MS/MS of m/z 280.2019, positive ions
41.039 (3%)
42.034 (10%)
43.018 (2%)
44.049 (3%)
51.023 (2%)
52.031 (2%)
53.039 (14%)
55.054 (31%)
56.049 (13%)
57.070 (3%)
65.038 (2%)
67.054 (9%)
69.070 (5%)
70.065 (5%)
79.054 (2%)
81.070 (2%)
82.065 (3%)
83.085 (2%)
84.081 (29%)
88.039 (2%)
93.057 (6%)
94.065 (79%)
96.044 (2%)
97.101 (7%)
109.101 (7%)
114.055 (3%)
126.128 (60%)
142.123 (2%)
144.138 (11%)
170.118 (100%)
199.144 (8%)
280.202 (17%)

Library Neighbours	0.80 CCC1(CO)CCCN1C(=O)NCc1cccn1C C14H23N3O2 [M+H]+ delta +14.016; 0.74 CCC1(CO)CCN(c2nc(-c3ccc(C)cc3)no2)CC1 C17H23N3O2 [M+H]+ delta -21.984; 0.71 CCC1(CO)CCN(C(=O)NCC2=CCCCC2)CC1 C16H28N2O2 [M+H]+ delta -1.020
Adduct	[M+H]+
Candidate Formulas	C15H25N3O2 (-0.2 ppm), C8H25N9S (-2.6 ppm), C10H26ClN7 (+2.9 ppm), C12H26FN3O3 (-4.3 ppm)
Formula	C15H25N3O2
Fragments	170.118 C9H16NO2+; 126.128 C8H16N+; 94.065 C6H8N+; 84.081 C5H10N+; 55.054 C4H7+
Smiles	CCC1(CO)CCN(C(=O)NCc2cccn2C)CC1
Instrument	Orbitrap ID-X, MSn scans merged into one pseudo-MS2
Collision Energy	stepped or merged NCE 15/20/40/60
